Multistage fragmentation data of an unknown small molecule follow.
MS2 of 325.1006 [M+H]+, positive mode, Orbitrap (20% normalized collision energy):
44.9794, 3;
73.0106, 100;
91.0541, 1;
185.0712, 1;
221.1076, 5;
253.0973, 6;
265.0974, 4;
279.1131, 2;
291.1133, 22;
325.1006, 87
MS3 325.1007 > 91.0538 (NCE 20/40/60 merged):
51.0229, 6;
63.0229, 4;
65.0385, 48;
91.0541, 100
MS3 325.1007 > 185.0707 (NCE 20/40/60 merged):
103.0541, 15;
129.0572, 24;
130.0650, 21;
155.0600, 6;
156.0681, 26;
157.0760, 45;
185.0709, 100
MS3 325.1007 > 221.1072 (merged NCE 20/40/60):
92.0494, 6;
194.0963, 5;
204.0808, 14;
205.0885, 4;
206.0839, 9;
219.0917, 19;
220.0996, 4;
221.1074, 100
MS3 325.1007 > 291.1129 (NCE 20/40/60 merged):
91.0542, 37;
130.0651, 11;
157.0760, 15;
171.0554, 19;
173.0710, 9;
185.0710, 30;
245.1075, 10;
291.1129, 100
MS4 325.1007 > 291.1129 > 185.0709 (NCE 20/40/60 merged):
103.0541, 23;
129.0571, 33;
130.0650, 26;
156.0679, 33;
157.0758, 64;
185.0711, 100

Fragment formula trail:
C18H17N2O2S+ -(C11H10N2O2S)-> C7H7+
C18H17N2O2S+ -(C7H8OS)-> C11H9N2O+
C18H17N2O2S+ -(C3H4O2S)-> C15H13N2+
C18H17N2O2S+ -(H2S)-> C18H15N2O2+ -(C7H6O)-> C11H9N2O+
1. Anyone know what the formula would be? C18H16N2O2S
2. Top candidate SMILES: O=C(Cn1c(=O)n(CC2CS2)c2ccccc21)c1ccccc1
